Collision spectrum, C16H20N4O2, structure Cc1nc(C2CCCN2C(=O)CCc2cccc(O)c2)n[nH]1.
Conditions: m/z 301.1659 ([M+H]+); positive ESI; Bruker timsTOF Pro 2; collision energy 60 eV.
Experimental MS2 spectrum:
+, below 5%: 79.055 93.071 96.057 134.072. ++, 5-30%: 70.066 77.039 78.035 91.055 95.061 103.055 107.050 121.065 136.087. +++, above 30% of base peak: 84.056.
